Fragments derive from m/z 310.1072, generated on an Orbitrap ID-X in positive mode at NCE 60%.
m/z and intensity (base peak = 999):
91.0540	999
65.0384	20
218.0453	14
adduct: [M+H]+
formula: C18H15NO4
fragments: 91.0540 C7H7+
diagnostic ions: 91.0540 = benzyl/tropylium
smiles: C(c1ccccc1)N(C)c1ccc2cc(C(=O)O)c(=O)oc2c1
name: 7ACC2
